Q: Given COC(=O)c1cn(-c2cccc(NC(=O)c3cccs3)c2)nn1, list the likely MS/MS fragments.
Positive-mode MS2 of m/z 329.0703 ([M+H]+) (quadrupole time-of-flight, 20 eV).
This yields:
strong (>30%): 110.990 157.040 297.045 329.071
medium (5-30%): 269.039 229.044 185.035 315.055 189.067
weak (<5%): 241.044 242.051 251.029
